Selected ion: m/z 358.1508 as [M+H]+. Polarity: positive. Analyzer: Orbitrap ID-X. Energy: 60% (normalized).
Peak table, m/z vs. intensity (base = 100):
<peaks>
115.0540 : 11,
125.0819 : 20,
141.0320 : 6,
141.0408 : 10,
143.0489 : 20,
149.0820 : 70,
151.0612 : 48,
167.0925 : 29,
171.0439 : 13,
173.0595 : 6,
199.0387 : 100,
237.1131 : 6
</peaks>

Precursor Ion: C17H20N5O4+
Fragments: 199.0387 C12H7O3+, 151.0612 C6H7N4O+, 149.0820 C7H9N4+, 143.0489 C10H7O+, 125.0819 C5H9N4+
Formula: C17H19N5O4
Smiles: CC1=C(C(N)=O)C(c2ccc3c(c2)OCO3)n2nc(CCCO)nc2N1
